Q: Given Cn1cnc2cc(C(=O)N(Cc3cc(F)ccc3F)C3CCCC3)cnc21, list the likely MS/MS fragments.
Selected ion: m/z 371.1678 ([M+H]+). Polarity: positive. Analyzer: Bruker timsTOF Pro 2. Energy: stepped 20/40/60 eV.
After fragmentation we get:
371.1690 100
303.1057 49
133.0638 42
162.0668 12
159.0668 9
127.0358 8
132.0559 7
215.0932 6
201.0775 5
160.0506 4
189.0776 4
84.0807 3
Ion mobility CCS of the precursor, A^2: 192.2
